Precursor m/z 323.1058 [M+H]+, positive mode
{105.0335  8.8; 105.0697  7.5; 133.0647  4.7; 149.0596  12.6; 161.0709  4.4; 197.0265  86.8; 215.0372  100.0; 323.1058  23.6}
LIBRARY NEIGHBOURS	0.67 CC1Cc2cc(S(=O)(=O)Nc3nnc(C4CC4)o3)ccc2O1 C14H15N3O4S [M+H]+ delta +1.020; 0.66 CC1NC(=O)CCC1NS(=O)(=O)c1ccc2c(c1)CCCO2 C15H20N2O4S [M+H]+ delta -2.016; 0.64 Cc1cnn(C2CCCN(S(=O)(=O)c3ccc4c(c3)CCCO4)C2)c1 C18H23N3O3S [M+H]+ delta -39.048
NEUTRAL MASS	322.0987
FORMULA	C15H18N2O4S
SMILES	c1c(NS(=O)(=O)c2cccc3c2OCCC3)noc1C(C)C
NAME	N-[5-(propan-2-yl)-1,2-oxazol-3-yl]-3,4-dihydro-2H-1-benzopyran-8-sulfonamide
INSTRUMENT	Orbitrap ID-X
COLLISION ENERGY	NCE 20%
